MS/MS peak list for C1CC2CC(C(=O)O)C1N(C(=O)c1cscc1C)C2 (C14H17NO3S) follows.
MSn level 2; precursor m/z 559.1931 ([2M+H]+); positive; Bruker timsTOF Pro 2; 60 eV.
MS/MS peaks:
93.071 (27, C7H9+), 110.095 (51, C7H12N+), 125.006 (999, C6H5OS+), 138.093 (65, C8H12NO+), 154.033 (59, C7H8NOS+)
CCS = 219.7
